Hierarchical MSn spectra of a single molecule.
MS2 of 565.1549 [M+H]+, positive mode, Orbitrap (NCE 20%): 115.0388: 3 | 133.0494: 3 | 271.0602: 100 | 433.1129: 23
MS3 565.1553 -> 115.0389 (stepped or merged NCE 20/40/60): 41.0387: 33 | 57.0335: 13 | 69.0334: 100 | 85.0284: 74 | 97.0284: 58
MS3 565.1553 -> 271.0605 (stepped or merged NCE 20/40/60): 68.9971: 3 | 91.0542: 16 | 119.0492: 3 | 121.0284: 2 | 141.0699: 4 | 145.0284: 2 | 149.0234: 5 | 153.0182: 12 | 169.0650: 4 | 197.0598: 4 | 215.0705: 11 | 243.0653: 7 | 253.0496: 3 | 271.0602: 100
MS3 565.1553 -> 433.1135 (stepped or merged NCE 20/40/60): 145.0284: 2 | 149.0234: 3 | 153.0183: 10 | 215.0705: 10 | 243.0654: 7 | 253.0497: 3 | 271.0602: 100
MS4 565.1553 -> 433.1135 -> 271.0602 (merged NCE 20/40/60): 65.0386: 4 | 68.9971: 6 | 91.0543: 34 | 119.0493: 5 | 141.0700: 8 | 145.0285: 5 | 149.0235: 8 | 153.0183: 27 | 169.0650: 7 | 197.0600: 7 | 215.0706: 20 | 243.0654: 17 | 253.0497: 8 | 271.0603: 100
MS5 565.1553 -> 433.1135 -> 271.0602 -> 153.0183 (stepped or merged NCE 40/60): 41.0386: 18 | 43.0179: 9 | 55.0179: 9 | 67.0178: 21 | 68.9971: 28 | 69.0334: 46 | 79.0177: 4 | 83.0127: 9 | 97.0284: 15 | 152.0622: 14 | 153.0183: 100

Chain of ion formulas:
C26H29O14+ -(C21H22O11)-> C5H7O3+
C26H29O14+ -(C11H18O9)-> C15H11O5+
C26H29O14+ -(C5H8O4)-> C21H21O10+ -(C6H10O5)-> C15H11O5+ -(C8H6O)-> C7H5O4+
{"formula": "C26H28O14", "smiles": "O=c1c(-c2ccc(O)cc2)coc2cc(OC3OC(COC4OCC(O)(CO)C4O)C(O)C(O)C3O)cc(O)c12", "name": "Ambocin", "main_family": "Fabaceae"}
